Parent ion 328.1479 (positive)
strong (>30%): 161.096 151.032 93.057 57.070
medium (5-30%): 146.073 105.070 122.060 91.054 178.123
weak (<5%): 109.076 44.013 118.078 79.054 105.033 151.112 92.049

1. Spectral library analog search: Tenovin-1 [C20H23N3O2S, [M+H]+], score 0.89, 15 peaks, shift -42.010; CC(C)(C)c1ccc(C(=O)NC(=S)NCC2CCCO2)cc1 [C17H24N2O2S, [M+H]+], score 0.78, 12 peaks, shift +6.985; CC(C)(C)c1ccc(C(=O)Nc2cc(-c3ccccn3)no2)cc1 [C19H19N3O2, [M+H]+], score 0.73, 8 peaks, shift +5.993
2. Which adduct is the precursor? [M+H]+
3. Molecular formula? C18H21N3OS
4. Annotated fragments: 178.123 C11H16NO+; 161.096 C11H13O+; 151.032 C7H7N2S+; 146.073 C10H10O+; 122.060 C7H8NO+; 109.076 C6H9N2+; 93.057 C6H7N+; 57.070 C4H9+
5. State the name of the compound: Tenovin-3
6. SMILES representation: CC(C)(C)c1ccc(C(=O)NC(=S)Nc2ccc(N)cc2)cc1
7. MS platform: Orbitrap ID-X
8. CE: 60% (normalized)
